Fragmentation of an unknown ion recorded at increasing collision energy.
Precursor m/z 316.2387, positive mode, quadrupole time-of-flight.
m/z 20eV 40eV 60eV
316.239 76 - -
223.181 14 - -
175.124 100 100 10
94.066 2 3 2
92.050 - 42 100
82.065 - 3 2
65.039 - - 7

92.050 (C6H6N+) becomes the base peak at high energy, while 175.124 (C11H15N2+) holds that role at low energy.
adduct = [M+H]+
fragments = 223.181 C13H23N2O+, 175.124 C11H15N2+, 92.050 C6H6N+
formula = C19H29N3O
smiles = CCC1(CNC(=O)C2CCCCN2Cc2cccnc2)CCC1
